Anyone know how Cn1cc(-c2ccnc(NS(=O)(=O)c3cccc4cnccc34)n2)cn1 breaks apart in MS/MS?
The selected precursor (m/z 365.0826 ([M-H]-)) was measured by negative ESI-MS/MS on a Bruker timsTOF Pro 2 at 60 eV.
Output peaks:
- Intermediate (5-30%): 131.0347 192.0561
- Dominant (above 30% of base peak): 143.0612 167.0614 168.0570 172.0631 [C8H6N5-] 243.0675 258.0790
